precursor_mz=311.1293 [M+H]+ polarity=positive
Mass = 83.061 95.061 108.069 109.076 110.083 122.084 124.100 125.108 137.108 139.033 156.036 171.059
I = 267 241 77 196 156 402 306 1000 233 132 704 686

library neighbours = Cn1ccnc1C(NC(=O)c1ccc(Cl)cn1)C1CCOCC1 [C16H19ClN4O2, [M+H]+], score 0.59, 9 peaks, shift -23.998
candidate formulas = C12H18N6O2S (+2.7 ppm), C14H24F2OS2 (-5.3 ppm), C14H18F4O3 (+9.1 ppm); 43 CHNOPSFCl formulas within 10 ppm
formula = C12H18N6O2S
smiles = n1(C)c(C(C)C)cnc1S(=O)(=O)Cc1nnnn1C1CC1
instrument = Bruker timsTOF Pro 2
collision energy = 40 eV
ccs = 170.0
